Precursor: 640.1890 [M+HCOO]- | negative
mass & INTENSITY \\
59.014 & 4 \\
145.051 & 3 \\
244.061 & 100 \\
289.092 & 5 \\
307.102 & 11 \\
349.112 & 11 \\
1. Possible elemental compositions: C27H33NO14 (+1.2 ppm), C27H35FN3O7PS (-1.6 ppm), C24H37Cl2F2N7S2 (+1.8 ppm), C19H36Cl2FN7O9 (-4.6 ppm); 348 CHNOPSFCl formulas within 5 ppm
2. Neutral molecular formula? C27H33NO14
3. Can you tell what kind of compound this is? Organooxygen compounds / Carbohydrates and carbohydrate conjugates
4. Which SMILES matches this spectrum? COc1c2ccoc2nc2c(OC)c(OC3OC(C)C(O)C(OC4OC(CO)C(O)C(O)C4O)C3OC(C)=O)ccc12
5. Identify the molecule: Haplosidine
6. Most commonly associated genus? Haplophyllum
7. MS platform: Orbitrap ID-X
8. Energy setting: NCE 20%
